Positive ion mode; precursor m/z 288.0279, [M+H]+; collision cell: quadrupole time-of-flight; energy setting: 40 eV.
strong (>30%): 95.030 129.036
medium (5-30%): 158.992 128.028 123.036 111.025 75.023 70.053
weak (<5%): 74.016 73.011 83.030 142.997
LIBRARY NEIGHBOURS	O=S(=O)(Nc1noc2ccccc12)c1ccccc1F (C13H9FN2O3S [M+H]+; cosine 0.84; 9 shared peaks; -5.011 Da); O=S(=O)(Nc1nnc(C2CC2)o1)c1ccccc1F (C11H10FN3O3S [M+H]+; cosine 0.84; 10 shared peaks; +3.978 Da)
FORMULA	C10H10FN3O2S2
NAME	N-(5-ethyl-1,3,4-thiadiazol-2-yl)-2-fluorobenzene-1-sulfonamide
SMILES	C(C)c1nnc(NS(=O)(=O)c2ccccc2F)s1
